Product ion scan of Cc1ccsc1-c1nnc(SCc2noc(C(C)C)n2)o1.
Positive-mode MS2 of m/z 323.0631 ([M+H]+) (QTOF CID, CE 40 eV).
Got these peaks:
165.0125 21
157.0439 4
154.9862 6
153.9789 3
137.0180 6
125.0092 23
124.0219 50
123.0141 100
122.0068 31
110.0069 4
102.0379 10
97.0111 4
